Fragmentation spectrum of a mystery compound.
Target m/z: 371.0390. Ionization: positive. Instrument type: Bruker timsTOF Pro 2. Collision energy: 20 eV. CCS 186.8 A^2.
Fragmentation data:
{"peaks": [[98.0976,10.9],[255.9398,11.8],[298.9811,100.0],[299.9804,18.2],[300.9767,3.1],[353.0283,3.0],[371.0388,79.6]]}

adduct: [M+H]+
precursor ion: C16H17Cl2N2O2S+
formula: C16H16Cl2N2O2S
rdbe: 9
groups: amide; benzene ring; morpholine; thiazole; aryl chloride
smiles: CC1(C)CN(C(=O)c2csc(-c3ccc(Cl)c(Cl)c3)n2)CCO1
